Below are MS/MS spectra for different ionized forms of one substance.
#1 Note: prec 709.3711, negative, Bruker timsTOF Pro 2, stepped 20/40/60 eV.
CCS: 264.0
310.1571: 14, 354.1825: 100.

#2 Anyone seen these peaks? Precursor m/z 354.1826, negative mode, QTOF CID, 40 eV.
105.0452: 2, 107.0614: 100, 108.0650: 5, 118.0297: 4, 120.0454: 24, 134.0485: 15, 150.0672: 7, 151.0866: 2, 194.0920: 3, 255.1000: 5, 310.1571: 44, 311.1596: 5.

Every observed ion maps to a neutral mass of 355.1892 from 709.3711 as [2M-H]-; 355.1899 from 354.1826 as [M-H]-.
FORMULA: C20H25N3O3
FRAGMENTS: from the [M-H]- precursor, 310.1571 C18H20N3O2-; 150.0672 C7H8N3O-; 134.0485 C7H6N2O-; 120.0454 C7H6NO-; 107.0614 C6H7N2-
SMILES: CC1Cc2c(C(=O)NCc3ccccc3OCC3CC3)n[nH]c2C(C)O1
